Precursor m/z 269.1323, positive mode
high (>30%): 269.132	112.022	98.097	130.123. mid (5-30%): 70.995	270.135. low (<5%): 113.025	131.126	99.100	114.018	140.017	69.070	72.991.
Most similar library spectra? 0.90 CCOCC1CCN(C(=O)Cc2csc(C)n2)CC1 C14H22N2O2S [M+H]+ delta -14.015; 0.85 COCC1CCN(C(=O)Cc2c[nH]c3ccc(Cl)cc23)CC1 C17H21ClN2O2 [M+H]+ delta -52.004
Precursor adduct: [M+H]+
What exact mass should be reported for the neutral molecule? 268.1245
Elemental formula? C13H20N2O2S
Substructure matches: amide, methoxy, piperidine, thiazole
Best-matching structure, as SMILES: COCC1CCN(C(=O)Cc2csc(C)n2)CC1
Instrument: Bruker timsTOF Pro 2
CE: 20/40/60 eV combined
Collision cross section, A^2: 164.2
